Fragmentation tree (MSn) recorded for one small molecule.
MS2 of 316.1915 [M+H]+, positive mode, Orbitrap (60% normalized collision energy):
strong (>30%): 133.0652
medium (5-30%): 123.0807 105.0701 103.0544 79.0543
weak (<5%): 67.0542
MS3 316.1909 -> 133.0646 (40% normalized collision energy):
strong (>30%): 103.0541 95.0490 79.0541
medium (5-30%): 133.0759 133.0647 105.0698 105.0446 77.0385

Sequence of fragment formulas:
C19H26NO3+ -(C10H17NO2)-> C9H9O+
1. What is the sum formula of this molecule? C19H25NO3
2. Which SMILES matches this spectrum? CCc1ccc(C(=O)OCC(=O)NCCC2=CCCCC2)cc1
